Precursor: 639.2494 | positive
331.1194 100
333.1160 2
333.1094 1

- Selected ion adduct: [2M+Na]+
- what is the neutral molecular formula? C16H21ClN2O2
- Instrument: Bruker timsTOF Pro 2
- CE: 20 eV
- Collision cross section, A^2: 256.8
